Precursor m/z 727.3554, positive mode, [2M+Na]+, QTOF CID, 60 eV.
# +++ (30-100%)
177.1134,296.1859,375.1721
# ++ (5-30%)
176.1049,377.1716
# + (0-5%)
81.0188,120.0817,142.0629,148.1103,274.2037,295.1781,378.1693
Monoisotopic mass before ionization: 352.1821. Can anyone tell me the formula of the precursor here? C36H56N4NaO6S2+. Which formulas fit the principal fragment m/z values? 295.1781 C17H24N2NaO+, 176.1049 C9H15NNaO+, 148.1103 C8H15NNa+. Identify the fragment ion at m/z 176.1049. C9H15NNaO+. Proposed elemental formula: C18H28N2O3S. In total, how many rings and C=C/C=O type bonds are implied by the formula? 6. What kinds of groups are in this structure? amide, aniline nitrogen, sulfonamide, benzene ring. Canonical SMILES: Cc1ccccc1N(CC(=O)N(C)C1CCCCCC1)S(C)(=O)=O.
